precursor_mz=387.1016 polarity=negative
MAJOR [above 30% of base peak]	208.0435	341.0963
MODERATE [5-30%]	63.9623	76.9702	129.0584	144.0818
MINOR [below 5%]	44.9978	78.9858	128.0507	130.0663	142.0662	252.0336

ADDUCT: [M+HCOO]-
NEUTRAL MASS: 342.1038
CANDIDATE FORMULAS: C16H20FO5P (+0.5 ppm), C18H18N2O3S (-1.2 ppm), C12H19N6O2PS (+1.8 ppm), C16H12F2N6O (-2.0 ppm), C11H20F5O4P (+4.3 ppm); 45 CHNOPSFCl formulas within 5 ppm
FORMULA: C18H18N2O3S
FRAGMENTS: 341.0963 C18H17N2O3S-; 208.0435 C10H10NO2S-; 130.0663 C9H8N-; 129.0584 C9H7N-; 76.9702 CHO2S-; 63.9623 O2S-
SMILES: Cc1ccc(NC(=O)CS(=O)(=O)c2cn(C)c3ccccc23)cc1
INSTRUMENT: Orbitrap ID-X, MSn scans merged into one pseudo-MS2
COLLISION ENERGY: stepped or merged NCE 15/20/40/60
